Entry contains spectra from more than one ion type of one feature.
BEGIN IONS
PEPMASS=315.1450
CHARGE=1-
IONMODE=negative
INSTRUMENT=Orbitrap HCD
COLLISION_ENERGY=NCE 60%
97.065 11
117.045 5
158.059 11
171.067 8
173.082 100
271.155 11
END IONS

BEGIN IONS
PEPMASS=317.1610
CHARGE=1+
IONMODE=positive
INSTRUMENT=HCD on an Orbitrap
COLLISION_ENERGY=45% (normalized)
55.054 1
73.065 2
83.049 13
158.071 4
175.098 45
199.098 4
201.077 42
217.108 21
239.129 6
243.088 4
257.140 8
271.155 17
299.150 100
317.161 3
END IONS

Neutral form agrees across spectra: 316.1523 from 315.1450 as [M-H]-; 316.1537 from 317.1610 as [M+H]+.
{"formula": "C16H20N4O3", "fragments": "from the [M-H]- precursor, 271.155 C15H19N4O-, 173.082 C9H9N4-, 171.067 C9H7N4-, 158.059 C8H6N4-, 97.065 C6H9O-", "smiles": "Cn1cnnc1-c1cccc(NC(=O)CC(C)(C)CC(=O)O)c1"}
